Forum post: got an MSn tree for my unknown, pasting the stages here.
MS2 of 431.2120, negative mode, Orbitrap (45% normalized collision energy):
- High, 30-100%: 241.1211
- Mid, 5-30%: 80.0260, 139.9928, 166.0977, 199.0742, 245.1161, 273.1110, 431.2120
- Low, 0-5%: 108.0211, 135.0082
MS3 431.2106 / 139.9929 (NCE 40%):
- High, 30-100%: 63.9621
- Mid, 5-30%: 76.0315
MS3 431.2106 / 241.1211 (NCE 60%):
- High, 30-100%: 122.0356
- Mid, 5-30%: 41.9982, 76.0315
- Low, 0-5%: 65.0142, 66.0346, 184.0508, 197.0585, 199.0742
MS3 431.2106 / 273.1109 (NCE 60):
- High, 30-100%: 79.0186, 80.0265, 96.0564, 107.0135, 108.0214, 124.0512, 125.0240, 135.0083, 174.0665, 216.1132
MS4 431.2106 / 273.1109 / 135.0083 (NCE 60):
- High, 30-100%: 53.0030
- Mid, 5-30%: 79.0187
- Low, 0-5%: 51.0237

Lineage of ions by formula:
C22H31N4O3S-, minus C8H16NO2S gives C14H15N3O-
{"adduct": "[M-H]-", "formula": "C22H32N4O3S", "smiles": "CCN(C1CCCCC1)S(=O)(=O)c1ccc(C(=O)Nc2cc(C)nn2C(C)C)cc1"}
